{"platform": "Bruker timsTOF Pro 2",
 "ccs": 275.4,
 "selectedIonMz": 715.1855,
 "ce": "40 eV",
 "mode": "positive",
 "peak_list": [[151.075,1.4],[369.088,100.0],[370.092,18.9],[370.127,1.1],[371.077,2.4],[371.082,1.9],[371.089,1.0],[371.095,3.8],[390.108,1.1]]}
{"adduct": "[2M+Na]+", "neutral_mass": "346.0987", "formula": "C17H18N2O4S", "smiles": "CCNC(=O)COc1ccc(C=Cc2ncc(C(=O)OC)s2)cc1"}
